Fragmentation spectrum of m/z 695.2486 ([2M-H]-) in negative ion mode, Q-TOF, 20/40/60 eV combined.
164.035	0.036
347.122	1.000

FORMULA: C18H18F2N2O3
PRECURSOR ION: C36H35F4N4O6-
FRAGMENTS: 164.035 C8H6NO3-
RDBE: 10
SMILES: Cc1cc(O)cc(=O)n1CC(=O)NC1CCCc2c(F)cc(F)cc21
